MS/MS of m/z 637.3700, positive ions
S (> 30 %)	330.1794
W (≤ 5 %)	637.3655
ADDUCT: [2M+Na]+
FORMULA: C16H25N3O3
FRAGMENTS: 330.1794 C16H25N3NaO3+
INSTRUMENT: Bruker timsTOF Pro 2
COLLISION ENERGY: 20 eV
CCS: 261.8
